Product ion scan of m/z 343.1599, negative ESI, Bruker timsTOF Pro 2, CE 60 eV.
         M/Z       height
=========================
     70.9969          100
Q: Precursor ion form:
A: [M-H]-
Q: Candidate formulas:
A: C18H24N4OS (+0.3 ppm), C15H25FN4O2S (-3.0 ppm), C12H24ClF3N6 (-9.1 ppm); 48 CHNOPSFCl formulas within 10 ppm
Q: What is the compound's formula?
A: C18H24N4OS
Q: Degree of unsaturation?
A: 9
Q: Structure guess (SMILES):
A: O=C(NCC1(NC(C)c2ccccc2)CCCC1)c1snnc1C
